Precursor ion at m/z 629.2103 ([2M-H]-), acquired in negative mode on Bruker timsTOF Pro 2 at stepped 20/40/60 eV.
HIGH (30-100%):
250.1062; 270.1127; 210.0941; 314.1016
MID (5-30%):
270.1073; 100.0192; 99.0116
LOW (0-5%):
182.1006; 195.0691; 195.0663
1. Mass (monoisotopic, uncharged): 315.1082
2. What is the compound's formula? C15H16F3NO3
3. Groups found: carboxylic acid; amide; benzene ring; pyrrolidine; trifluoromethyl
4. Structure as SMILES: O=C(CCC(F)(F)F)N1CCC(C(=O)O)(c2ccccc2)C1
5. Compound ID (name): 3-phenyl-1-(4,4,4-trifluorobutanoyl)pyrrolidine-3-carboxylic acid
